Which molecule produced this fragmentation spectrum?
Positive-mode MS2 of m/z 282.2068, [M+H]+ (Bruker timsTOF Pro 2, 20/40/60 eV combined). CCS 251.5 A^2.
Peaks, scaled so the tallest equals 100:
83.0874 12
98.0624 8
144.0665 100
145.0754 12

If [M+H]+ is correct, the neutral compound is 282.2068 - 1.0073 = 281.1995 Da.
Formula: C16H27NO3, +1.5 ppm, RDBE 4 (one of 8 candidates at 10 ppm).
Taking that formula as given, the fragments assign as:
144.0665 C6H10NO3+, loss of C10H18
83.0874 C6H11+, loss of C10H17NO3
Substructures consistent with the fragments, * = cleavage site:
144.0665 *OC(=O)CNC(=O)C1CC1
83.0874 *CCC(*)C(C)C
Spectrum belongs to 5-methyl-2-(propan-2-yl)cyclohexyl 2-(cyclopropylformamido)acetate (C16H27NO3); structure given as CC1CCC(C(C)C)C(OC(=O)CNC(=O)C2CC2)C1.
